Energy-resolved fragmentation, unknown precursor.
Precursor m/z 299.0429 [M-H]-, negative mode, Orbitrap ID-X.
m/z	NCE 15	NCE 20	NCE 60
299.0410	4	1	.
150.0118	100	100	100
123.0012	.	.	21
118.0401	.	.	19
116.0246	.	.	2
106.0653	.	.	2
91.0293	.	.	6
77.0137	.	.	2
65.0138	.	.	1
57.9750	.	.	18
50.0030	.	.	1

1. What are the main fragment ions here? 57.9750 CNS-
2. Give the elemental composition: C14H12N4S2
3. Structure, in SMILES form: Cc1ccc(NC(=S)Nc2ccc3nsnc3c2)cc1
